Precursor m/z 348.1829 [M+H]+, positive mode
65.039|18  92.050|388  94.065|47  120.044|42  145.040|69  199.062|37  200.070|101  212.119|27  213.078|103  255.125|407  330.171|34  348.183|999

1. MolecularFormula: C20H21N5O
2. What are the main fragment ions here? 255.125 C14H15N4O+, 213.078 C11H9N4O+, 92.050 C6H6N+
3. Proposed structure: Cc1cccc(C(=O)Nc2cccc(-c3nnc4n3CCCCC4)c2)n1
4. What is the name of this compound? 6-methyl-N-(3-{5H,6H,7H,8H,9H-[1,2,4]triazolo[4,3-a]azepin-3-yl}phenyl)pyridine-2-carboxamide
5. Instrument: Bruker timsTOF Pro 2
6. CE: stepped 20/40/60 eV
7. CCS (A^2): 190.4
